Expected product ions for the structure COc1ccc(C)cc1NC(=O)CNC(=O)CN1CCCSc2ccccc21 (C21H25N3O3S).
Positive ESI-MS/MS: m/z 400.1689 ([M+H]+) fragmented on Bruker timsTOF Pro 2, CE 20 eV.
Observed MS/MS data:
263.086; 100
178.069; 85
235.091; 34
400.170; 11
138.092; 7
265.082; 6
180.066; 5
237.088; 2
